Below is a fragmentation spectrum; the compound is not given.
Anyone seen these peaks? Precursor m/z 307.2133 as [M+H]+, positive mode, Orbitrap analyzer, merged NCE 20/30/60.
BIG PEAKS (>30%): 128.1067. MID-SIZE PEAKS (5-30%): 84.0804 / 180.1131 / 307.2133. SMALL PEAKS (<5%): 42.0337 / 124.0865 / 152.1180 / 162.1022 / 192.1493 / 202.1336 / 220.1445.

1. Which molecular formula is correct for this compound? C16H26N4O2
2. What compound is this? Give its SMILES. [nH]1nc(NC(=O)C(C)(C)N2CCOCC2)cc1C1CCCC1
